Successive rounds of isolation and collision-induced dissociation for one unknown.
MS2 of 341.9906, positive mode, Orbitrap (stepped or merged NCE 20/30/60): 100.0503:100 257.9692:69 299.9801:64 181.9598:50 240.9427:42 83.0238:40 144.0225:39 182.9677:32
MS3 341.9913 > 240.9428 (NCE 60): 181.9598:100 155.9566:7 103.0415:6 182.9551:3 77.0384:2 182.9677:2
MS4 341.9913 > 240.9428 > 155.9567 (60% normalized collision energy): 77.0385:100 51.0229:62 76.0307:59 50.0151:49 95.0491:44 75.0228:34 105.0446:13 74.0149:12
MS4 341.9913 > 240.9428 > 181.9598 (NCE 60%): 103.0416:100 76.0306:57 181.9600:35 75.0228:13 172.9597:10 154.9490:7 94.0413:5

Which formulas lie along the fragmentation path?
C12H13BrN3O2S+ -(C4H7NO2)-> C8H6BrN2S+ -(C2HN2S)-> C6H5Br+
C12H13BrN3O2S+ -(C4H7NO2)-> C8H6BrN2S+ -(CHNS)-> C7H5BrN+
Adduct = [M+H]+
Formula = C12H12BrN3O2S
Smiles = CC(=O)NC1=NN(C(C)=O)C(c2ccc(Br)cc2)S1
